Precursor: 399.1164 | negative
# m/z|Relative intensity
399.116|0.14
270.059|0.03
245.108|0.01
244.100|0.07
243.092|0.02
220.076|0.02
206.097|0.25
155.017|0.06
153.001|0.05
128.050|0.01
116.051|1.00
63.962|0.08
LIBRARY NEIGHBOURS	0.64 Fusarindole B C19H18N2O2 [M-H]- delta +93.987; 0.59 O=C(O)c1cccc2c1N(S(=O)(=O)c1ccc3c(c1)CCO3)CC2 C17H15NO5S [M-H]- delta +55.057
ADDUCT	[M-H]-
NEUTRAL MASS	400.1245
FORMULA	C24H20N2O2S
GROUPS	sulfonamide; benzene ring; indole
NAME	IBR2
SMILES	O=S(=O)(Cc1ccccc1)N1C=Cc2ccccc2C1c1c[nH]c2ccccc12
INSTRUMENT	Orbitrap ID-X
COLLISION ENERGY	NCE 20%
